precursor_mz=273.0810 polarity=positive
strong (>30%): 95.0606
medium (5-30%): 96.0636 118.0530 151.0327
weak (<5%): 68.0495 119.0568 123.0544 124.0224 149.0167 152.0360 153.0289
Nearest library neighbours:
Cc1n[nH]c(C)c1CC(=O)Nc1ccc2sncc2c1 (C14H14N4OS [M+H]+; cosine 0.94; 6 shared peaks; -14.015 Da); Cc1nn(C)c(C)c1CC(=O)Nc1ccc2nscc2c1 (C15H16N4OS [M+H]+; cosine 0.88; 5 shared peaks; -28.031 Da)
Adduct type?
[M+H]+
Formula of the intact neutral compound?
C13H12N4OS
Note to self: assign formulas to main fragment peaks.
151.0327 C7H7N2S+, 95.0606 C5H7N2+
Which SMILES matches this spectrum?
Cn1cc(CC(=O)Nc2ccc3sncc3c2)cn1
Molecule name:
N-(1,2-benzothiazol-5-yl)-2-(1-methyl-1H-pyrazol-4-yl)acetamide
Instrument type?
Bruker timsTOF Pro 2
Energy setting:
40 eV
Collision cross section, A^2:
172.9
